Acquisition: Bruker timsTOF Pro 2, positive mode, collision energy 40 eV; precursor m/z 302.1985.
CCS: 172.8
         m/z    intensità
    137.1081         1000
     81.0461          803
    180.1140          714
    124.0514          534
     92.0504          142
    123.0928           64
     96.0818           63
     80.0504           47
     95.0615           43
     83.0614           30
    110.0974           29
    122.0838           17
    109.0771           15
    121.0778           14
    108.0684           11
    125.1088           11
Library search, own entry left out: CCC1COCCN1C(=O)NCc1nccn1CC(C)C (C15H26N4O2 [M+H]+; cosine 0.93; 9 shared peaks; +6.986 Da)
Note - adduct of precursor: [M+H]+
Which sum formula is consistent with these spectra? C16H23N5O
Main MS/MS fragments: 180.1140 C9H14N3O+, 137.1081 C8H13N2+, 81.0461 C4H5N2+
Candidate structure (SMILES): CC(C)Cn1ccnc1CNC(=O)N(C)Cc1ccncc1
